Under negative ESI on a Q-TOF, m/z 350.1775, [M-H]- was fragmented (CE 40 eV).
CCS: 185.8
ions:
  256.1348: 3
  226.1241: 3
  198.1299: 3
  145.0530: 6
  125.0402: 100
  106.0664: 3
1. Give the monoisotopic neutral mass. 351.1846
2. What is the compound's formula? C19H26FNO4
3. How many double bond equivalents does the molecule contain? 7
4. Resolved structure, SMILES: c1(F)ccc(C)cc1OCC(=O)NC1CC(OCC)C12CCOCC2
